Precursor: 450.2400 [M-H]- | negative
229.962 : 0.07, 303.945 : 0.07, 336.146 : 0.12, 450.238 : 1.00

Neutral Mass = 451.2471
Formula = C26H33N3O4
Smiles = CCC(C)C(C(=O)Nc1cccc(OCCN2CCOCC2)c1)N1Cc2ccccc2C1=O
Instrument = Orbitrap ID-X
Collision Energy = 20% (normalized)
